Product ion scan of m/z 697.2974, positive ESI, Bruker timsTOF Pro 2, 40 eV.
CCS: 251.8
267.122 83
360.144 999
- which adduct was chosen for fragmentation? [2M+Na]+
- Formula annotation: C18H19N5O2
- What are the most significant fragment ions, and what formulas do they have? 360.144 C18H19N5NaO2+, 267.122 C13H16N4NaO+
- Which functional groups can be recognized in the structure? amide; methoxy; pyridine; pyrrolidine; imidazole
- Candidate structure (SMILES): c1ncccc1-c1c[nH]c(C2CC(OC)CN2C(=O)c2ccc[nH]2)n1
- Identify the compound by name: 3-{2-[(2S,4R)-4-methoxy-1-(1H-pyrrole-2-carbonyl)pyrrolidin-2-yl]-1H-imidazol-4-yl}pyridine
